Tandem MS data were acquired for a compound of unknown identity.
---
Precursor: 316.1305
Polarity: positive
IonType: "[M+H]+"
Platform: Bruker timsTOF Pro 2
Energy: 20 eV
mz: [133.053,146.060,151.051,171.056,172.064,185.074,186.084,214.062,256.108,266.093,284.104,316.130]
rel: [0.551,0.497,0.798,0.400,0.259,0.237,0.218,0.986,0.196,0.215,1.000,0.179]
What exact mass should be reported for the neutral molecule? 315.1219. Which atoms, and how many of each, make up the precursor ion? C16H18N3O4+. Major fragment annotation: 284.104 C15H14N3O3+, 214.062 C11H8N3O2+, 151.051 C7H7N2O2+, 146.060 C9H8NO+, 133.053 C8H7NO+. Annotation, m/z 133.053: C8H7NO+. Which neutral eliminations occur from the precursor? CH4O (methanol) to 284.104. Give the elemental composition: C16H17N3O4. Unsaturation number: 10. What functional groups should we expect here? methoxy, benzene ring, indole. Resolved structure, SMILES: COC1(c2nnc(COc3ccc4[nH]ccc4c3)o2)CCOC1.
